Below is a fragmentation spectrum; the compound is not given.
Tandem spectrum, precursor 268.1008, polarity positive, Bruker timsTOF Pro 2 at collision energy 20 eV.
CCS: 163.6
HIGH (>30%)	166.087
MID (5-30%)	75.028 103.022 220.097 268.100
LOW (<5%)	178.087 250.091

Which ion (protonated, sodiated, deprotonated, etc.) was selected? [M+H]+
Write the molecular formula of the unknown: C13H17NO3S
Please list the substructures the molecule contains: amide, thioether, benzene ring
Structure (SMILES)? CSCCC(=O)Nc1ccc2c(c1)OCCCO2
